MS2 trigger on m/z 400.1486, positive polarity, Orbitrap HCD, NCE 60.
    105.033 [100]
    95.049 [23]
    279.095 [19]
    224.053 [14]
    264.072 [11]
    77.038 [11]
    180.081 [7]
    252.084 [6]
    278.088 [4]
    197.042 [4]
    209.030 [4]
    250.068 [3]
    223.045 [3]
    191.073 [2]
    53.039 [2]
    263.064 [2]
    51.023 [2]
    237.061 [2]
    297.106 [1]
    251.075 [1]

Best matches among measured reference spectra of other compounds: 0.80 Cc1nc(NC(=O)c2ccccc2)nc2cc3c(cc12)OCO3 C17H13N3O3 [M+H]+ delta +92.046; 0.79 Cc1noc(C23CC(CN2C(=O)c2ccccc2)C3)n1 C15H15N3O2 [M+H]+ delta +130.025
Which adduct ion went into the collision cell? [M+H]+
MONOISOTOPIC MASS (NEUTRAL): 399.1405
Based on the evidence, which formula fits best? C24H21N3OS
Peak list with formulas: 279.095 C17H15N2S+, 278.088 C17H14N2S+, 264.072 C16H12N2S+, 105.033 C7H5O+, 77.038 C6H5+
Unsaturation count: 16
Structural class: Benzenoids > Benzene and substituted derivatives > Benzoic acids and derivatives
Inferred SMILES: CCc1nc(-c2cccc(C)c2)c(-c2ccnc(NC(=O)c3ccccc3)c2)s1
